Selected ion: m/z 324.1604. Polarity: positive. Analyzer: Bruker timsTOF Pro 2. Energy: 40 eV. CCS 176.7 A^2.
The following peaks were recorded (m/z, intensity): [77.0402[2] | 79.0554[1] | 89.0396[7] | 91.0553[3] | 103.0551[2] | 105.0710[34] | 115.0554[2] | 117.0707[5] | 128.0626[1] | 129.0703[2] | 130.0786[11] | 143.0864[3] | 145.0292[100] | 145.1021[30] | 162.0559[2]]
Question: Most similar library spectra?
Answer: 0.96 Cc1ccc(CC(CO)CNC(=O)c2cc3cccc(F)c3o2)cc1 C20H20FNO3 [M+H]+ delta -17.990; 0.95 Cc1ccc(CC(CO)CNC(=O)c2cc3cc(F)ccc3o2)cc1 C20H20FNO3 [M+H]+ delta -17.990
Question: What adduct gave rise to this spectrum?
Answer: [M+H]+
Question: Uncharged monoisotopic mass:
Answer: 323.1521
Question: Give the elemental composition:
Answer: C20H21NO3
Question: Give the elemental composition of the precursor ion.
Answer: C20H22NO3+
Question: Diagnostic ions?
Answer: 91.0553 = benzyl/tropylium
Question: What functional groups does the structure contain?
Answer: amide, alcohol, benzene ring, furan
Question: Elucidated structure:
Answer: Cc1ccc(CC(CO)CNC(=O)c2cc3ccccc3o2)cc1
